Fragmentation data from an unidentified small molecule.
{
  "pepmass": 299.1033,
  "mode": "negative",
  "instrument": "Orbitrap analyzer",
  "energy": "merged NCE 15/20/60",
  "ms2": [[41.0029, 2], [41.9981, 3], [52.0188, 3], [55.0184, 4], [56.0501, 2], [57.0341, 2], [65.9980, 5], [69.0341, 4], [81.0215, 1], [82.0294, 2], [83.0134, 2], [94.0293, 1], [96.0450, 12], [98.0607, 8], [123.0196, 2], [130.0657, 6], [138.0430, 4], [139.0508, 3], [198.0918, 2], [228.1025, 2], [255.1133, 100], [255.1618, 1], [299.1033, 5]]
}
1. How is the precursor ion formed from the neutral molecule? [M-H]-
2. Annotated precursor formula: C16H15N2O4-
3. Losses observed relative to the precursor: CO2 (carbon dioxide) to 255.1133
4. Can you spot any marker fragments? 41.9981 = cyanate
5. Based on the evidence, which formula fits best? C16H16N2O4
6. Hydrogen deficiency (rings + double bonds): 10
7. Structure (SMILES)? Cc1noc(C)c1C(=O)NC1(C(=O)O)CCc2ccccc21
